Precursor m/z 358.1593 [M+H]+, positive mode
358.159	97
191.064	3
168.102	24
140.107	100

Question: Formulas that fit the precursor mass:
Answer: C19H23N3O2S (+2.6 ppm), C11H27N5O4S2 (+4.4 ppm), C12H23F3N5O2P (-5.9 ppm), C12H26ClFN5O2P (+6.6 ppm), C18H22F3NO3 (-8.8 ppm); 65 CHNOPSFCl formulas within 10 ppm
Question: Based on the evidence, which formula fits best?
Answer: C19H23N3O2S
Question: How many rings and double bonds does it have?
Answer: 10
Question: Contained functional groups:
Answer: amide, lactam, benzene ring, thiazole
Question: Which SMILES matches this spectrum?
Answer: Cc1nc(-c2ccccc2)sc1NC(=O)C(C(C)C)N1CCCC1=O
Question: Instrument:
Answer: Bruker timsTOF Pro 2
Question: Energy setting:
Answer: 20 eV
Question: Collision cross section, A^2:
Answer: 189.3
